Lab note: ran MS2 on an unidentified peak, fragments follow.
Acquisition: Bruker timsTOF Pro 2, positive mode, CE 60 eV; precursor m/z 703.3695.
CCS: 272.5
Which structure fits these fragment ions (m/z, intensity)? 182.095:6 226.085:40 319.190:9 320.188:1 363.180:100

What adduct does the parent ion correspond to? [2M+Na]+
Candidate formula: C19H24N4O2
Q: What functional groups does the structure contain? carboxylic acid; tertiary amine; benzene ring; pyrrolidine
Structure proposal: O=C(O)C1(c2ccccc2)CCN(Cc2nnc3n2CCCCC3)C1
Which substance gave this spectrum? 3-phenyl-1-({5H,6H,7H,8H,9H-[1,2,4]triazolo[4,3-a]azepin-3-yl}methyl)pyrrolidine-3-carboxylic acid
